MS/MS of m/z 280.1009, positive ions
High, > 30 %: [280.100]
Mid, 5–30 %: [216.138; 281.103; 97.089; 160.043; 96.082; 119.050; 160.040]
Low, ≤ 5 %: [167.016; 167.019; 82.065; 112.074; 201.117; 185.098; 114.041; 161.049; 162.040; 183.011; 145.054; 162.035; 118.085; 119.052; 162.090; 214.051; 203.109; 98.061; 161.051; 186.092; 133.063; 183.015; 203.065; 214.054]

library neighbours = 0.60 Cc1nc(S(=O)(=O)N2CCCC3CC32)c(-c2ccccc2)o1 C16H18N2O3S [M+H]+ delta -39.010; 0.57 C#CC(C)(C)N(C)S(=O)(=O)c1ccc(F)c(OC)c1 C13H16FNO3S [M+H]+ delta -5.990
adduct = [M+H]+
neutral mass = 279.0929
candidate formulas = C12H11F2N5O (+1.6 ppm), C9H12F3N5O2 (-2.5 ppm), C14H17NO3S (+2.5 ppm), C10H16F2N3O2P (-4.3 ppm); 24 CHNOPSFCl formulas within 10 ppm
formula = C14H17NO3S
groups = sulfonamide; benzene ring; alkyne
smiles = C#CC(C)(C)N(C)S(=O)(=O)c1ccc2c(c1)CCO2
name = N-methyl-N-(2-methylbut-3-yn-2-yl)-2,3-dihydro-1-benzofuran-5-sulfonamide
instrument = Bruker timsTOF Pro 2
collision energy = 20 eV
ccs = 164.3
